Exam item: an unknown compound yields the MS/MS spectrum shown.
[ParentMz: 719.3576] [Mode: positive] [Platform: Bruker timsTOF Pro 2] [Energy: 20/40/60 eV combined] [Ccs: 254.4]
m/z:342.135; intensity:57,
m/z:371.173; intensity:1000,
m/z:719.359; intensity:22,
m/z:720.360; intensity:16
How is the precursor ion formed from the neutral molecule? [2M+Na]+
Deduce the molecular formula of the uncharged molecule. C22H24N2O2
Structure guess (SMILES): CCOc1cccc2[nH]cc(CC(=O)N(Cc3ccccc3)C3CC3)c12
